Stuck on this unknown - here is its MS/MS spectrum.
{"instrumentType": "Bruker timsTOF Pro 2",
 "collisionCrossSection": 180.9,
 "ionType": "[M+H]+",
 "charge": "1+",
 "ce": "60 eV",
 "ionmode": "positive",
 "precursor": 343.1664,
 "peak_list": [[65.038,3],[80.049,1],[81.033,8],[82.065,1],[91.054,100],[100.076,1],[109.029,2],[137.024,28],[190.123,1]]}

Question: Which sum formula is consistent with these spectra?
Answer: C19H22N2O4
Question: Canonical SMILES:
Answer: O=C(NCC1CC(O)CN1Cc1ccccc1)c1ccc(O)cc1O
Question: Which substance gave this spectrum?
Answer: N-{[(2R,4R)-1-benzyl-4-hydroxypyrrolidin-2-yl]methyl}-2,4-dihydroxybenzamide
